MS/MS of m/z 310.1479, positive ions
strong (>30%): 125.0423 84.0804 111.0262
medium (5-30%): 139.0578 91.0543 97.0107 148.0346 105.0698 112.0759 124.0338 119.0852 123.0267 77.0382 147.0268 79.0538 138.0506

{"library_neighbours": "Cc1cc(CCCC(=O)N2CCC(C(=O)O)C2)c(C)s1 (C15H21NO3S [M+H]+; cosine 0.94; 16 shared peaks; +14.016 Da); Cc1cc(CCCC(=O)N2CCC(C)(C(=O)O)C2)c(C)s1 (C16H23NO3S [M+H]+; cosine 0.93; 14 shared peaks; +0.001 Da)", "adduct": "[M+H]+", "candidate_formulas": "C16H23NO3S (+2.5 ppm), C12H22F2N3O2P (-3.7 ppm), C13H22ClF2N3O (-4.3 ppm), C8H19F4N5O3 (-5.8 ppm), C13H21F2NO5 (+6.0 ppm); 25 CHNOPSFCl formulas within 10 ppm", "formula": "C16H23NO3S", "fragments": "148.0346 C9H8S+; 139.0578 C8H11S+; 125.0423 C7H9S+; 124.0338 C7H8S+; 112.0759 C6H10NO+; 111.0262 C6H7S+; 97.0107 C5H5S+; 84.0804 C5H10N+", "diagnostic_ions": "84.0804 = tetrahydropyridinium (piperidine type)", "smiles": "c1(C)sc(C)cc1CCCC(=O)N1CCCC(C(=O)O)C1", "instrument": "Bruker timsTOF Pro 2", "collision_energy": "60 eV", "ccs": "168.8"}
